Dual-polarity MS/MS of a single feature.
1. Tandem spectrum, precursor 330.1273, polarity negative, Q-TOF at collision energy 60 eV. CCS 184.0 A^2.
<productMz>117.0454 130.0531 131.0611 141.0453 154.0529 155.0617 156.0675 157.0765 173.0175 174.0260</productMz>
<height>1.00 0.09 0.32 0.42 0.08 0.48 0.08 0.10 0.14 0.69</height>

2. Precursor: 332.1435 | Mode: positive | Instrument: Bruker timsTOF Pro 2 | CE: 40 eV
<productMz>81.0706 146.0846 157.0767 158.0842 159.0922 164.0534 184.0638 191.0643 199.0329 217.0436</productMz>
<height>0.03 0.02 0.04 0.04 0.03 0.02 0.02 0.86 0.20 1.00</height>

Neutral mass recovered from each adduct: 331.1346 from 330.1273 as [M-H]-; 331.1362 from 332.1435 as [M+H]+.
formula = C17H21N3O2S
fragments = from the [M+H]+ precursor, 217.0436 C11H9N2OS+; 199.0329 C11H7N2S+; 191.0643 C10H11N2S+; 81.0706 C6H9+
name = 3-[1-(hydroxymethyl)cyclopentyl]-1-[2-(5-methylthiophen-3-yl)pyridin-3-yl]urea
smiles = Cc1cc(-c2ncccc2NC(=O)NC2(CO)CCCC2)cs1
